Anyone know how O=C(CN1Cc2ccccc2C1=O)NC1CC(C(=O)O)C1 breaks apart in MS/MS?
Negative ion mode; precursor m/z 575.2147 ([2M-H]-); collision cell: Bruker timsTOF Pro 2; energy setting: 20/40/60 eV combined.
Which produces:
HIGH (>30%): [287.1037 [C15H15N2O4-]]
MID (5-30%): [114.0554 [C5H8NO2-]]
LOW (<5%): [146.0607 [C9H8NO-]]
CCS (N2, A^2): 225.8
